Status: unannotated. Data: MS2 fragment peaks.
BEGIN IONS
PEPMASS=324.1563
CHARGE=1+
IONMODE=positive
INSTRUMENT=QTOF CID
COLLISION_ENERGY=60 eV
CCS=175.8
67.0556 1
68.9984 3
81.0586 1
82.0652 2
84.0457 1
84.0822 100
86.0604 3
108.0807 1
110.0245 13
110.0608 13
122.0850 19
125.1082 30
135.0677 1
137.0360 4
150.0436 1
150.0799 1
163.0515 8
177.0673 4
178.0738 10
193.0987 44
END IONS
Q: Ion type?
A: [M+H]+
Q: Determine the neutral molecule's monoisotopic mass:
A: 323.1481
Q: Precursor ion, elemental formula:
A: C15H22N3O5+
Q: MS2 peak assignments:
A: 193.0987 C10H13N2O2+; 178.0738 C9H10N2O2+; 177.0673 C9H9N2O2+; 163.0515 C8H7N2O2+; 137.0360 C6H5N2O2+; 125.1082 C7H13N2+; 122.0850 C7H10N2+; 110.0245 C5H4NO2+
Q: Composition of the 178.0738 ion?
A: C9H10N2O2+
Q: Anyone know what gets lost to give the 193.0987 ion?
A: C5H9NO3
Q: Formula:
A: C15H21N3O5
Q: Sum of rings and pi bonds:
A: 7
Q: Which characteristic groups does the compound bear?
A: carboxylic acid, amide, morpholine, pyrimidine
Q: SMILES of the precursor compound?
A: c1(=O)[nH]c(C(C)(C)C)nc(C)c1C(=O)N1CCOC(C(=O)O)C1
